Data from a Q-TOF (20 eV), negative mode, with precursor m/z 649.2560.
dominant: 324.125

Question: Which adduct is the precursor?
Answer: [2M-H]-
Question: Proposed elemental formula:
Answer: C19H19NO4
